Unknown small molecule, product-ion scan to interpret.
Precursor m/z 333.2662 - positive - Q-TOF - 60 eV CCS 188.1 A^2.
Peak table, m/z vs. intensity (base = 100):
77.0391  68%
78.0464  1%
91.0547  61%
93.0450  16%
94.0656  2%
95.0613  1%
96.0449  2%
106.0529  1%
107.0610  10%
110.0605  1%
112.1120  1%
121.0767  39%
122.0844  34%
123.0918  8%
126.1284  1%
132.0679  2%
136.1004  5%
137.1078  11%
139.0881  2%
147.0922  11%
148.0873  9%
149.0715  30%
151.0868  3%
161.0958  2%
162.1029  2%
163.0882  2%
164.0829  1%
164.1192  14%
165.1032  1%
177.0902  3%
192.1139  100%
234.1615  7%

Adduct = [M+H]+
Formula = C19H32N4O
Smiles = C1CCCCN(CCN(CCC)C(=O)c2cc(CC)nnc2C)C1
